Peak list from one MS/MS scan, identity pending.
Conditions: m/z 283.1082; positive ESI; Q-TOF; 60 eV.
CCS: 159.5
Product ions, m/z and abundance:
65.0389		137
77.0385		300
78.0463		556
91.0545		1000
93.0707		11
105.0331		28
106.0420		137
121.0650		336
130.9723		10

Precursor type [M+H]+; M(neutral) = 283.1082 - 1.0073 = 282.1009 Da.
Entry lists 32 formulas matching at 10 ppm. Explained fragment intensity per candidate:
C16H14N2O3 +1.7 ppm, 100%
C14H19O4P -4.2 ppm, 100%
C15H19ClO3 -4.8 ppm, 100%
Coverage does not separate C16H14N2O3 from C14H19O4P; the formula is C16H14N2O3 (+1.7 ppm, RDBE 11).
Fragment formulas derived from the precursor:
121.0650 C8H9O+, loss of C8H6N2O2
106.0420 C7H6O+, loss of C9H9N2O2
91.0545 C7H7+, loss of C9H8N2O3; benzyl/tropylium
78.0463 C6H6+, loss of C10H9N2O3
77.0385 C6H5+, loss of C10H10N2O3; phenyl
65.0389 C5H5+, loss of C11H10N2O3
Fragment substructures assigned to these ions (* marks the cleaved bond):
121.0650 *Cc1cccc(OC)c1
106.0420 *c1cccc(OC)c1
91.0545 *Cc1cccc(*)c1
Identified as 2-{2-[(3-methoxyphenyl)methoxy]phenyl}-1,3,4-oxadiazole (C16H14N2O3); SMILES: COc1cccc(COc2ccccc2-c2nnco2)c1
